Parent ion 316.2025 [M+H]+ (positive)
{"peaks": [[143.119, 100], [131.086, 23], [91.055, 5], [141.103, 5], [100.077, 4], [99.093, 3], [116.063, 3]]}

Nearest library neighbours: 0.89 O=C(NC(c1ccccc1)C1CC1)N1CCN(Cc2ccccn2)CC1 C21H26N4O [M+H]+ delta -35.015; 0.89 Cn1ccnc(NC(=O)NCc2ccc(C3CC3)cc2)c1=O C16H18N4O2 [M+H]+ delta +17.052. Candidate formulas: C10H27ClFN7O (+0.8 ppm), C18H25N3O2 (+1.7 ppm), C15H26FN3O3 (-1.9 ppm), C13H26ClN7 (+4.4 ppm); 18 CHNOPSFCl formulas within 10 ppm. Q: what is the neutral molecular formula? C18H25N3O2. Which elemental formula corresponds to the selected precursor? C18H26N3O2+. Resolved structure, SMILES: O=C(NCc1ccc(C2CC2)cc1)N1CCN2CCOCC2C1. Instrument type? Bruker timsTOF Pro 2. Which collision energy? 40 eV. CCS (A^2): 175.1.
